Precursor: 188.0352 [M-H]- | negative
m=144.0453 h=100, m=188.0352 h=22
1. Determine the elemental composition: C10H7NO3
2. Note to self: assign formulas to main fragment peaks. 144.0453 C9H6NO-
3. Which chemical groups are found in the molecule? carboxylic acid; benzene ring; pyridine
4. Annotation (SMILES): O=c1cc(C(=O)O)[nH]c2ccccc12
5. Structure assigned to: kynurenic acid
6. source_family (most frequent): Hominidae
7. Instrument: Orbitrap ID-X
8. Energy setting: NCE 15
